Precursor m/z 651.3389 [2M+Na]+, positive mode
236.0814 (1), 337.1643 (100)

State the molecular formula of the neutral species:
C17H22N4O2
Major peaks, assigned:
337.1643 C17H22N4NaO2+
functional_groups:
alcohol, urea, benzene ring, piperidine, pyrazole
Q: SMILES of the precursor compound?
O=C(NCCc1ccn(-c2ccccc2)n1)N1CCCC(O)C1
Instrument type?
Bruker timsTOF Pro 2
Which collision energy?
stepped 20/40/60 eV
Collision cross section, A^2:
235.7
